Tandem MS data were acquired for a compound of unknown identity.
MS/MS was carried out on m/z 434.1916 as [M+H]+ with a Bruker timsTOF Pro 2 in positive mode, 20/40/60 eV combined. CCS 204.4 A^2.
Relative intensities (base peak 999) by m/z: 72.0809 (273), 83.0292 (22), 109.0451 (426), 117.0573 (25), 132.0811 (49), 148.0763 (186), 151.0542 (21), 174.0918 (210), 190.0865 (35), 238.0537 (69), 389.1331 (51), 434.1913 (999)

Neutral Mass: 433.1835
Precursor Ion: C22H29FN3O3S+
Fragments: 174.0918 C11H12NO+; 109.0451 C7H6F+; 72.0809 C4H10N+
Diagnostic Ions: 109.0451 = fluorobenzyl
Formula: C22H28FN3O3S
Rdbe: 10
Groups: amide; tertiary amine; sulfonamide; benzene ring; aryl fluoride
Smiles: CC(=O)N1c2ccc(S(=O)(=O)N(CCN(C)C)Cc3ccccc3F)cc2CC1C
Name: 1-acetyl-N-[2-(dimethylamino)ethyl]-N-[(2-fluorophenyl)methyl]-2-methyl-2,3-dihydro-1H-indole-5-sulfonamide
